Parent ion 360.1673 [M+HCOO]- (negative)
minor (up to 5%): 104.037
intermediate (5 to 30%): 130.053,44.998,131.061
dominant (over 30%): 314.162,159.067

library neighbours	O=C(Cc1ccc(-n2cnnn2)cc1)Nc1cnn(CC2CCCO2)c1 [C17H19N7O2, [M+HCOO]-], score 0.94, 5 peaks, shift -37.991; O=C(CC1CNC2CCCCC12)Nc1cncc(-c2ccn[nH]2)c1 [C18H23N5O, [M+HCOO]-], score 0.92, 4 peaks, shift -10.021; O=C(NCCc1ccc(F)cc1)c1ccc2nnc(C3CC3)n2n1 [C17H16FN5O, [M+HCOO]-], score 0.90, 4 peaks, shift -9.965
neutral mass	315.1695
formula	C16H21N5O2
precursor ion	C17H22N5O4-
neutral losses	CH2O2 (formic acid from the adduct) to 314.162
smiles	COCCC1(CNC(=O)Nc2cccc(-n3ccnn3)c2)CC1
instrument	Orbitrap ID-X
collision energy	merged NCE 15/20/60
